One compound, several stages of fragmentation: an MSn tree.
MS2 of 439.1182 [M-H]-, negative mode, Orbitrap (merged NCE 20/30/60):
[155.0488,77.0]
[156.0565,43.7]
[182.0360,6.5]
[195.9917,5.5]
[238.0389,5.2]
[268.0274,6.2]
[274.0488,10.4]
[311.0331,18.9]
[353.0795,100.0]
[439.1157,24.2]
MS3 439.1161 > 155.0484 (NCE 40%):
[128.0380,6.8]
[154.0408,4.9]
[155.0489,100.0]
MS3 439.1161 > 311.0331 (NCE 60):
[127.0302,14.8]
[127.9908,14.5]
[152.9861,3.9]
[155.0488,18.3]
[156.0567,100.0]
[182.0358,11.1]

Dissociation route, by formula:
C22H20ClN4O4- -(C7H12O2)-> C15H8ClN4O2-
formula	C22H21ClN4O4
smiles	CC(C)Oc1ncc(-c2nc(-c3cccc4c3ccn4CCCC(=O)O)no2)cc1Cl
